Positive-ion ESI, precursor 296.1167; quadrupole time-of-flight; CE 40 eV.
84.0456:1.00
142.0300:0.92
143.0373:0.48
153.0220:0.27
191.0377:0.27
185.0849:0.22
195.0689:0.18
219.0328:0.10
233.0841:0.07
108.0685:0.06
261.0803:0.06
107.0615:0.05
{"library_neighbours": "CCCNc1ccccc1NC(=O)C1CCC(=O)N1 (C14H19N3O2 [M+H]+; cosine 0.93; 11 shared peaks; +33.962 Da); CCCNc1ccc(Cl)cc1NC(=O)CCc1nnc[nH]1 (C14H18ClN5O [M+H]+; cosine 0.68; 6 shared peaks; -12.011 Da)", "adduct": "[M+H]+", "candidate_formulas": "C11H21NO6S (+1.6 ppm), C14H18ClN3O2 (+2.3 ppm), C12H14F5N3 (-4.6 ppm); 30 CHNOPSFCl formulas within 10 ppm", "formula": "C14H18ClN3O2", "fragments": "219.0328 C11H8ClN2O+; 195.0689 C10H12ClN2+; 191.0377 C10H8ClN2+; 185.0849 C9H14ClN2+; 153.0220 C7H6ClN2+; 143.0373 C6H8ClN2+; 142.0300 C9H4NO+; 84.0456 C4H6NO+", "rdbe": "7", "smiles": "CCCNc1ccc(Cl)cc1NC(=O)C1CCC(=O)N1"}
